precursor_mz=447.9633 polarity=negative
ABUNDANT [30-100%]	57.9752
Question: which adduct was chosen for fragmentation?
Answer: [M-H]-
Question: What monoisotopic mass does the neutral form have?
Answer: 448.9705
Question: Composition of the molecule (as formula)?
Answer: C16H11ClF3N3OS3
Question: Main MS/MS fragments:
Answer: 57.9752 CNS-
Question: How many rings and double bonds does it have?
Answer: 11
Question: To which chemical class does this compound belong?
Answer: Aryl thioethers
Question: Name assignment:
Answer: ADAMTS-5 inhibitor
Question: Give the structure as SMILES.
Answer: Cn1nc(C(F)(F)F)c(C=C2SC(=S)NC2=O)c1SCc1ccc(Cl)cc1
Question: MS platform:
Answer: Orbitrap ID-X
Question: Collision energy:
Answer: NCE 30
